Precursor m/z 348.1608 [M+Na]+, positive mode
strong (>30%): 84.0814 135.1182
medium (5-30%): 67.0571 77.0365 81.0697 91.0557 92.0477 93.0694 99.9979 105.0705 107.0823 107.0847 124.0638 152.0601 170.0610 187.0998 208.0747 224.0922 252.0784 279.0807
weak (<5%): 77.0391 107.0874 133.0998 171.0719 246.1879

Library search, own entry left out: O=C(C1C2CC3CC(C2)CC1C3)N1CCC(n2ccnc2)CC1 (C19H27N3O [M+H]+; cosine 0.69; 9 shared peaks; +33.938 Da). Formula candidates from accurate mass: C17H27NO3S (+1.3 ppm), C13H27NO8 (-6.4 ppm), C16H30Cl2FN (-7.2 ppm); 26 CHNOPSFCl formulas within 10 ppm. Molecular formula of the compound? C17H27NO3S. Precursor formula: C17H27NNaO3S+. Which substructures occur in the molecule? amide, sulfone. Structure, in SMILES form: C12CC3CC(C1)C(C(=O)NCC1(CS(C)(=O)=O)CC1)C(C3)C2. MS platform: Bruker timsTOF Pro 2. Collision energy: 60 eV. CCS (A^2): 184.3.
